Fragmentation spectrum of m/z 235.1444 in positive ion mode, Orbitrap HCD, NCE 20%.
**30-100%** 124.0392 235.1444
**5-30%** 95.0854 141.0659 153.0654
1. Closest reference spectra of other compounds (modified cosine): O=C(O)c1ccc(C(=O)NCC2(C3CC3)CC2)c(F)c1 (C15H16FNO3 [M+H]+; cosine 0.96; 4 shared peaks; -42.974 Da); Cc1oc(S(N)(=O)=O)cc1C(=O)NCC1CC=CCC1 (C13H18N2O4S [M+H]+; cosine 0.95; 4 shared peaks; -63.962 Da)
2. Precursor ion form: [M+H-H2O]+
3. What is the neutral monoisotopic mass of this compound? 252.1474
4. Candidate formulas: C13H20N2O3 (+1.2 ppm), C10H21FN2O4 (-3.4 ppm), C8H21ClN6O (+4.6 ppm); 4 CHNOPSFCl formulas within 5 ppm
5. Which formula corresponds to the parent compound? C13H20N2O3
6. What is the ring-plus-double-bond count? 5
7. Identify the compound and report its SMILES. Cc1noc(C)c1C(=O)NCC1(CO)CCCC1
